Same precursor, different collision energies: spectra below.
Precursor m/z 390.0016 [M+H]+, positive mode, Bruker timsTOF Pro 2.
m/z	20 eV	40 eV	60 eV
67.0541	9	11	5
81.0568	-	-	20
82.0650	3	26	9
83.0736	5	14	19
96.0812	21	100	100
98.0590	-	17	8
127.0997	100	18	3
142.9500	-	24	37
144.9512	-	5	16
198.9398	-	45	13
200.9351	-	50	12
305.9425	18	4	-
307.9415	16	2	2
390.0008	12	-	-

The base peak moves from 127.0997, C7H13NO+, at the lowest energy to 96.0812, C6H10N+, at the highest.
{"fragments": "305.9425 C9H9BrNO4S+, 127.0997 C7H13NO+, 98.0590 C5H8NO+, 96.0812 C6H10N+, 83.0736 C5H9N+, 82.0650 C5H8N+, 81.0568 C5H7N+, 67.0541 C5H7+", "formula": "C14H16BrNO5S", "smiles": "O=C(O)c1cc(Br)cc(S(=O)(=O)N2CCOC3(CCC3)C2)c1"}
